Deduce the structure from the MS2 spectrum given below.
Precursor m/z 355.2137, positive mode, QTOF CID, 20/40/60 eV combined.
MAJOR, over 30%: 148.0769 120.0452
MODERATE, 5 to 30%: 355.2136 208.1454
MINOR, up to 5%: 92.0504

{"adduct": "[M+H]+", "neutral_mass": "354.2056", "precursor_ion": "C20H27N4O2+", "fragments": "208.1454 C11H18N3O+, 148.0769 C9H10NO+, 120.0452 C7H6NO+, 92.0504 C6H6N+", "formula": "C20H26N4O2", "rdbe": "10", "groups": "amide, pyrrolidine", "smiles": "CCc1nnc(C23CCCC2CN(C(=O)c2cc[nH]c2C2CCC2)C3)o1"}
